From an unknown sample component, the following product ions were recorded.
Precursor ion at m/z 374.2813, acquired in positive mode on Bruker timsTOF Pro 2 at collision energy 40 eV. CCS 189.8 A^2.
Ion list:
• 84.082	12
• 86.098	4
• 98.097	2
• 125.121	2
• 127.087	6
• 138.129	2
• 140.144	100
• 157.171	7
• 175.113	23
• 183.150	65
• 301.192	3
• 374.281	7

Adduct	[M+H]+
Precursor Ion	C22H36N3O2+
Formula	C22H35N3O2
Rdbe	7
Groups	methoxy, tertiary amine, urea, benzene ring, piperidine
Smiles	COc1ccc2c(c1)CCCC2CNC(=O)NC1CCN(CC(C)C)CC1
Name	3-[(6-methoxy-1,2,3,4-tetrahydronaphthalen-1-yl)methyl]-1-[1-(2-methylpropyl)piperidin-4-yl]urea
